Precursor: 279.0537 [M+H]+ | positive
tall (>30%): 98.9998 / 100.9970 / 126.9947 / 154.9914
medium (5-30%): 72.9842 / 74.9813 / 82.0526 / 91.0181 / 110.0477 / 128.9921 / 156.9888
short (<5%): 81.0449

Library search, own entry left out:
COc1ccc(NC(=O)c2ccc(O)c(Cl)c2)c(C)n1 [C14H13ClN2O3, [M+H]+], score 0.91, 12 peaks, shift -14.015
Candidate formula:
C13H11ClN2O3
MS2 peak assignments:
154.9914 C7H4ClO2+, 126.9947 C6H4ClO+, 98.9998 C5H4Cl+
Assigned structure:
COc1ncccc1NC(=O)c1ccc(O)c(Cl)c1
MS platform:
Bruker timsTOF Pro 2
CE:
60 eV
CCS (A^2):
166.1
